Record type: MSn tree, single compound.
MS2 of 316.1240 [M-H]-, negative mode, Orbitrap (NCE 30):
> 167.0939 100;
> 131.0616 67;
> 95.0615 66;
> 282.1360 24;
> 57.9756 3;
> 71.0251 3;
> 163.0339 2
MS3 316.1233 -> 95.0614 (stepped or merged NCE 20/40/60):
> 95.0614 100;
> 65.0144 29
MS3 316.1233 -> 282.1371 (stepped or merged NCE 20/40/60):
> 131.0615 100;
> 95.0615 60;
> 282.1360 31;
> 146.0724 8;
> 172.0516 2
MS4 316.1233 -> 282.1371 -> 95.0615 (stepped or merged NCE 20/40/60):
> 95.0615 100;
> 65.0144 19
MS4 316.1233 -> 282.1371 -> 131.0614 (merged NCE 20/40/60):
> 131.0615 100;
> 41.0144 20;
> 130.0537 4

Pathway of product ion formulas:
C15H18N5OS- -(C10H11N3OS)-> C5H7N2-
C15H18N5OS- -(H2S)-> C15H16N5O- -(C10H9N3O)-> C5H7N2-
Q: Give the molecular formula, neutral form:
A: C15H19N5OS
Q: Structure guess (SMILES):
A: Cc1cccc(NC(=S)NNC(=O)Cn2nc(C)cc2C)c1
Q: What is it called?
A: 2-[(3,5-dimethyl-1H-pyrazol-1-yl)acetyl]-N-(3-methylphenyl)hydrazinecarbothioamide
